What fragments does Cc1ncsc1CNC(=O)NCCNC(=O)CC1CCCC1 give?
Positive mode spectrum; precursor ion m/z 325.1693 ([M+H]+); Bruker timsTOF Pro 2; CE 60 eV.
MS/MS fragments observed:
73.011 : 3, 83.086 : 29, 85.011 : 34, 86.061 : 4, 87.056 : 35, 100.022 : 30, 112.022 : 100, 114.018 : 6, 129.049 : 5, 154.123 : 30, 155.028 : 18
